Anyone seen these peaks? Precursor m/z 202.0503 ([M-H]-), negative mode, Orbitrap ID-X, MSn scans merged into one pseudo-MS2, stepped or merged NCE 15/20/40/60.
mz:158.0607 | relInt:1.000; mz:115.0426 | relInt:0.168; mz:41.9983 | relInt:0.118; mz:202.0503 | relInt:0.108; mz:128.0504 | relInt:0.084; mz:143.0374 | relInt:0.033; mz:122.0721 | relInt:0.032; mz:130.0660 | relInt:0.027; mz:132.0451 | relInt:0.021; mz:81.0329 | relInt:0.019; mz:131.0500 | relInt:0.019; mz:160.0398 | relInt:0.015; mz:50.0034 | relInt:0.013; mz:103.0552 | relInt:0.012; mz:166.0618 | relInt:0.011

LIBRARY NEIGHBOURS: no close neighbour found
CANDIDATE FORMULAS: C6H10ClN5O (+0.9 ppm), C5H10N5O2P (+1.8 ppm), C9H11F2NS (-2.2 ppm), C11H9NO3 (-3.3 ppm); 5 CHNOPSFCl formulas within 5 ppm
FORMULA: C11H9NO3
FRAGMENTS: 158.0607 C10H8NO-; 115.0426 C8H5N-; 41.9983 CNO-
NAME: 2-(1-OXOISOQUINOLIN-2(1H)-YL)ACETIC ACID
SMILES: c1(=O)c2ccccc2ccn1CC(=O)O
